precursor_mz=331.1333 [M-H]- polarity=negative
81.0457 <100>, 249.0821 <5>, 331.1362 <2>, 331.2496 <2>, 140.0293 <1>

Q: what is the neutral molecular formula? C17H21ClN4O
Precursor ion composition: C17H20ClN4O-
Can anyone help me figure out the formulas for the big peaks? 249.0821 C13H14ClN2O-; 81.0457 C4H5N2-
Give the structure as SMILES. N1(c2cc(Cl)ccc2C)CCC(CNC(=O)c2ccnn2C)C1
Identity: N-{[1-(5-chloro-2-methylphenyl)pyrrolidin-3-yl]methyl}-1-methyl-1H-pyrazole-5-carboxamide
Instrument: Bruker timsTOF Pro 2
CE: 40 eV
Collision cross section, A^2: 185.3
